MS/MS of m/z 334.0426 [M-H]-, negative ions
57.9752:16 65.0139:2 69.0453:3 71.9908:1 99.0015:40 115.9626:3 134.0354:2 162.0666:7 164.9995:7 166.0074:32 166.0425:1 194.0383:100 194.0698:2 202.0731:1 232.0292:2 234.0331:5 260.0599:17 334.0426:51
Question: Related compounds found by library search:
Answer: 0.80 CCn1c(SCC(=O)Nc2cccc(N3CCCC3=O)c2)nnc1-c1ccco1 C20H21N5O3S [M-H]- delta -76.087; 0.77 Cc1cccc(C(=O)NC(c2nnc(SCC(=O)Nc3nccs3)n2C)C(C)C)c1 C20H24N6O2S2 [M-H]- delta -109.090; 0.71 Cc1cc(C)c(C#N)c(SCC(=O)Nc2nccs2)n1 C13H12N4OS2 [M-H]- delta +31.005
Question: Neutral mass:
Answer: 335.0511
Question: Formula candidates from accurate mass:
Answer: C13H8ClF2N7 (+0.3 ppm), C15H11ClF5N (-0.4 ppm), C11H17Cl2F2NO4 (-1.2 ppm), C13H13N5O2S2 (-3.6 ppm), C11H12F3N5S2 (+3.7 ppm); 46 CHNOPSFCl formulas within 5 ppm
Question: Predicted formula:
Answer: C13H13N5O2S2
Question: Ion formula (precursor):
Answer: C13H12N5O2S2-
Question: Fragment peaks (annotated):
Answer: 234.0331 C10H8N3O2S-, 194.0383 C8H8N3OS-, 166.0074 C6H4N3OS-, 164.9995 C6H3N3OS-, 162.0666 C8H8N3O-, 99.0015 C3H3N2S-, 57.9752 CNS-
Question: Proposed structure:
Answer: c1(SCC(=O)Nc2nccs2)nnc(-c2ccco2)n1CC
Question: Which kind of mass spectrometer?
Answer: Orbitrap ID-X
Question: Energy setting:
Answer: merged NCE 20/30/60
